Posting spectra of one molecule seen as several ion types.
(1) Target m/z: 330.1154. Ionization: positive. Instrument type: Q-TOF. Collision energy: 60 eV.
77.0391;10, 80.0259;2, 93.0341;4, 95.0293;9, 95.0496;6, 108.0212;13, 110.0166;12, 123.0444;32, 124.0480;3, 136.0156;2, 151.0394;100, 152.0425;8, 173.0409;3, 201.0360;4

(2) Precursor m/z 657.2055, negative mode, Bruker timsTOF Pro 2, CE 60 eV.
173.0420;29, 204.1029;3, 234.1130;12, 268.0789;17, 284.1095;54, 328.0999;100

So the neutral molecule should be 329.1081 from 330.1154 as [M+H]+, 329.1064 from 657.2055 as [2M-H]-.
FORMULA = C15H17F2NO5
FRAGMENTS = from the [2M-H]- precursor, 328.0999 C15H16F2NO5-; 268.0789 C13H12F2NO3-; 234.1130 C13H16NO3-; 173.0420 C8H7F2O2-
SMILES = C(=O)(c1ccc(OC(F)F)c(OC)c1)N1CCC(C(=O)O)CC1
